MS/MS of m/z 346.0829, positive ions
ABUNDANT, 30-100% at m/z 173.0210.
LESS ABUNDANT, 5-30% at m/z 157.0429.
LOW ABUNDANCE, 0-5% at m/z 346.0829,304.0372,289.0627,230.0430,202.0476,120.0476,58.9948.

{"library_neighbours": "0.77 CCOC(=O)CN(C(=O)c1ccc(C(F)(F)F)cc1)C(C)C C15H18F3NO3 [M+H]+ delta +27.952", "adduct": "[M+H]+", "neutral_mass": "345.0759", "formula": "C14H14F3N3O2S", "precursor_ion": "C14H15F3N3O2S+", "groups": "amide, thioether, benzene ring, trifluoromethyl", "smiles": "CCCSc1nnc(CNC(=O)c2cccc(C(F)(F)F)c2)o1", "instrument": "Orbitrap ID-X", "collision_energy": "NCE 30%"}
